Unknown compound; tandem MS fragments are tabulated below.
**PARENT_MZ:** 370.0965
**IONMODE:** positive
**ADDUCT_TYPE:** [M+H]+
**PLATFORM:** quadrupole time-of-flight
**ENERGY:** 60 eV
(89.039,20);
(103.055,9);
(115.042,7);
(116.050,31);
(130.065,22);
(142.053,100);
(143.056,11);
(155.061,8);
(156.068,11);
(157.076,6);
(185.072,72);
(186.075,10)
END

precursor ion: C19H17ClN3O3+
formula: C19H16ClN3O3
groups: ester; amide; methoxy; benzene ring; pyrazole; aryl chloride
smiles: COC(=O)c1ccc(NC(=O)c2cc(C)n(-c3ccccc3)n2)cc1Cl
